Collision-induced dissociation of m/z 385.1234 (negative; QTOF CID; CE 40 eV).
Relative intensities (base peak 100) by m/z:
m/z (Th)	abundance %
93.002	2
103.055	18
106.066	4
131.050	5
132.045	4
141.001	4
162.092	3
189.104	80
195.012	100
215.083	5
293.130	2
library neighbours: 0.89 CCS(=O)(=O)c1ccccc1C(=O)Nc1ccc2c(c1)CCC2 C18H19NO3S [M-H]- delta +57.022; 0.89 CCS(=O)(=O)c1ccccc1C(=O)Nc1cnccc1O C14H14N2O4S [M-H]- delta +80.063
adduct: [M-H]-
candidate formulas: C13H28ClN4O3PS (-0.4 ppm), C20H22N2O4S (+1.7 ppm), C10H20F6N6OS (-4.3 ppm), C15H28FO6PS (-5.6 ppm); 140 CHNOPSFCl formulas within 10 ppm
formula: C20H22N2O4S
groups: amide; sulfone; benzene ring
smiles: CCS(=O)(=O)c1ccccc1C(=O)Nc1cc(C(=O)NC2CC2)ccc1C
